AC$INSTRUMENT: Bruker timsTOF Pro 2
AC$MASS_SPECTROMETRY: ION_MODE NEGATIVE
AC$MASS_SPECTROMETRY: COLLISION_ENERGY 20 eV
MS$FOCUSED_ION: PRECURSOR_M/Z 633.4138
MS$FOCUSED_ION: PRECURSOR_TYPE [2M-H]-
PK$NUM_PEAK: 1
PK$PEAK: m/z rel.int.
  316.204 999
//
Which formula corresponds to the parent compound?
C18H27N3O2
What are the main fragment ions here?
316.204 C18H26N3O2-
